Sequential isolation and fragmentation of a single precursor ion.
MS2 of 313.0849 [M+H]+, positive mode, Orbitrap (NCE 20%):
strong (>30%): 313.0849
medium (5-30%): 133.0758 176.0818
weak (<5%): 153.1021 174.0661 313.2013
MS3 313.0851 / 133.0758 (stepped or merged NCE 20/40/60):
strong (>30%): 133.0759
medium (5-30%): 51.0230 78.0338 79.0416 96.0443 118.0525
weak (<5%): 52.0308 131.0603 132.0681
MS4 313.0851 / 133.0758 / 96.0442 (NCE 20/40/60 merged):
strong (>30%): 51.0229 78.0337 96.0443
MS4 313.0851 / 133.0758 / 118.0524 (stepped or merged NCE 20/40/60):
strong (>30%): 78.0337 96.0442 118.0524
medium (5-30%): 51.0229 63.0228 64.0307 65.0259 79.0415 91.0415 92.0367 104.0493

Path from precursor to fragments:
C16H14ClN4O+, minus C8H5ClN2O gives C8H9N2+, minus CH3 gives C7H6N2+
- Neutral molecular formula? C16H13ClN4O
- What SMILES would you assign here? c12ccccn1c(C(=O)NN=Cc1ccccc1Cl)c(C)n2
- Assigned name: N'-(2-chlorobenzylidene)-2-methylimidazo[1,2-a]pyridine-3-carbohydrazide
